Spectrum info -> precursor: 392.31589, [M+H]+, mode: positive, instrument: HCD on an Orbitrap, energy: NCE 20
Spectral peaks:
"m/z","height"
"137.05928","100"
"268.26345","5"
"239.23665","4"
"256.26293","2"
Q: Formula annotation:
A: C24H41NO3
Q: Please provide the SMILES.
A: CCCCCCCCCCCCCCCC(=O)NCc1ccc(O)c(OC)c1
Q: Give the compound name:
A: Palvanil
